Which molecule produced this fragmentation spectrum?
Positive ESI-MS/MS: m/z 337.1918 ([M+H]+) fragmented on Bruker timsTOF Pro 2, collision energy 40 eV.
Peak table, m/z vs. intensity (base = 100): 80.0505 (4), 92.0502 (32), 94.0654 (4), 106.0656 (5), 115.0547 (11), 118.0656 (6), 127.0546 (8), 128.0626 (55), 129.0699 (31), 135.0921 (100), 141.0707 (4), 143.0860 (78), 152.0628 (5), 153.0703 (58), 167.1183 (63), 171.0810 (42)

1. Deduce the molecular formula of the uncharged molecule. C21H24N2O2
2. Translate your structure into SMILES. COCCN(Cc1ccccn1)C(=O)C1CC12CCc1ccccc12
3. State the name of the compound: N-(2-methoxyethyl)-N-[(pyridin-2-yl)methyl]-2',3'-dihydrospiro[cyclopropane-1,1'-indene]-3-carboxamide
